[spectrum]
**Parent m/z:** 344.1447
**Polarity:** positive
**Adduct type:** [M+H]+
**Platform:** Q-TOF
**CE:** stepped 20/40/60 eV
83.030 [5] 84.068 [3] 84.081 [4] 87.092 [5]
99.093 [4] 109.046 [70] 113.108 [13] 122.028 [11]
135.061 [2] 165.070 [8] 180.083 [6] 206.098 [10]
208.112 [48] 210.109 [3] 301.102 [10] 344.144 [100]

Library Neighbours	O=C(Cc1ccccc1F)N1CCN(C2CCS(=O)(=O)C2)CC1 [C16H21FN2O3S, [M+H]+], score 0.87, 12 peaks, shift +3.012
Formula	C15H22FN3O3S
Rdbe	6
Groups	amide; tertiary amine; sulfonamide; benzene ring; piperazine; aryl fluoride
Smiles	CS(=O)(=O)NCCN1CCN(C(=O)Cc2ccccc2F)CC1
